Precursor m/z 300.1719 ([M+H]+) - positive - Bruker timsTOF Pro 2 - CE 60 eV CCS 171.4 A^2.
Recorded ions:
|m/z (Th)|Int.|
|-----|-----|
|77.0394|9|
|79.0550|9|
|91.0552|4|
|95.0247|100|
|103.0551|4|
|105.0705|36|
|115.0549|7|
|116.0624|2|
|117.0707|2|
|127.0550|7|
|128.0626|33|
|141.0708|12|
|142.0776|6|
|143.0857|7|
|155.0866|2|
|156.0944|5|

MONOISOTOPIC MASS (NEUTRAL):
299.1634
Formula, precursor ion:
C17H22N3O2+
Interpreted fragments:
143.0857 C11H11+, 141.0708 C11H9+, 128.0626 C10H8+, 115.0549 C9H7+, 105.0705 C8H9+, 95.0247 C4H3N2O+, 79.0550 C6H7+, 77.0394 C6H5+
Which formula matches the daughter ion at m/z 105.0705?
C8H9+
Single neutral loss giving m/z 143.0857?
C6H11N3O2
Which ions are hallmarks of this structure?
77.0394 = phenyl
From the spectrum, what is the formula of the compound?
C17H21N3O2
RDB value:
9
Functional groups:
amide, benzene ring, pyrazole
Any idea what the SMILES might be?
C1COCCC1(CNC(=O)c1cn[nH]c1)c1ccccc1C
